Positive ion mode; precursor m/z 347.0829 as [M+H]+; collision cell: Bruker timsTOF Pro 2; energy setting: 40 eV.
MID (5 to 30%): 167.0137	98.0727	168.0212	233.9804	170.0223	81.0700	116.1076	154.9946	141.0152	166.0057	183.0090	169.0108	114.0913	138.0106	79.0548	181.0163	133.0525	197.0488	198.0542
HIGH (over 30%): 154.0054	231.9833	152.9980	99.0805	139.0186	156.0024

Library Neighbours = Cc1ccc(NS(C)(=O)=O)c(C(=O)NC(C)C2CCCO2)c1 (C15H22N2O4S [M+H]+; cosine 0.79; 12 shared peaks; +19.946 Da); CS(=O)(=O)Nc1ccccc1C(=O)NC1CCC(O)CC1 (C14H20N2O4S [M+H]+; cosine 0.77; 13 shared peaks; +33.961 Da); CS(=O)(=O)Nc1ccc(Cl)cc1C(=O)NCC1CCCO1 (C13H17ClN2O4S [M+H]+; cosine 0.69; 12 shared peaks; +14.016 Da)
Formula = C14H19ClN2O4S
Precursor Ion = C14H20ClN2O4S+
Fragments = 231.9833 C8H7ClNO3S+, 154.0054 C7H5ClNO+, 99.0805 C6H11O+
Smiles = CC(NC(=O)c1cc(Cl)ccc1NS(C)(=O)=O)C1CCCO1
